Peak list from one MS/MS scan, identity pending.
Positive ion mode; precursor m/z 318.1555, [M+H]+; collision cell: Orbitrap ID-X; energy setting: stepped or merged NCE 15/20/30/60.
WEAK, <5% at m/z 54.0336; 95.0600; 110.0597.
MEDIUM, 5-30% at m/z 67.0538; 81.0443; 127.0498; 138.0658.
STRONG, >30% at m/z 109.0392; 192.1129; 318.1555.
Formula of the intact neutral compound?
C15H19N5O3
Does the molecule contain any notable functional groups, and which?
amide; methoxy; piperidine; imidazole; pyrimidine
Any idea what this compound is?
5-methoxy-2-{[1-(1-methyl-1H-imidazole-5-carbonyl)piperidin-4-yl]oxy}pyrimidine
Which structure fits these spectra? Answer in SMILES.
COc1cnc(OC2CCN(C(=O)c3cncn3C)CC2)nc1
